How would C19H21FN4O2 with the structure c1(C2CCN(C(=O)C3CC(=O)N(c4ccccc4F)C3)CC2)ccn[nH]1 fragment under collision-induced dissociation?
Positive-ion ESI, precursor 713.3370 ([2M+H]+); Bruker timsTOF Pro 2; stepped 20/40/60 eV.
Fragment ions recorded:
Large	234.1238 [C12H16N3O2+],357.1724 [C19H22FN4O2+]
Medium	124.0542 [C7H7FN+]
Small	152.1198
CCS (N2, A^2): 253.2
